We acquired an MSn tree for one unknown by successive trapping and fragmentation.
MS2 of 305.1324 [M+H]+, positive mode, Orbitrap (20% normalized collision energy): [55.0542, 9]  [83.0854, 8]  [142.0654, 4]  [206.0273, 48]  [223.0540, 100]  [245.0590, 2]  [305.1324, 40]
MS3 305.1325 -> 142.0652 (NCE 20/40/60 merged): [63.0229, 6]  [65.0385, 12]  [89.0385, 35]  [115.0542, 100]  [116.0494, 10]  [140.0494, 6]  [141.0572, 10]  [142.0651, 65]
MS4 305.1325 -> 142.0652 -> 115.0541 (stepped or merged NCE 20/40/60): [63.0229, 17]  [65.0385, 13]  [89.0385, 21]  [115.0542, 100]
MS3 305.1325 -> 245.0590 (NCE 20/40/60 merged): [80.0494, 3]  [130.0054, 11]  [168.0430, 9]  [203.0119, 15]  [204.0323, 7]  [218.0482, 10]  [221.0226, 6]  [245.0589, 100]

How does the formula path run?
C16H21N2O2S+ -(C6H13NO2S)-> C10H8N+ -(CHN)-> C9H7+
{"formula": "C16H20N2O2S", "smiles": "Cc1ccc2cccc(S(=O)(=O)NC(C)C3CCC3)c2n1", "name": "N-(1-cyclobutylethyl)-2-methylquinoline-8-sulfonamide"}
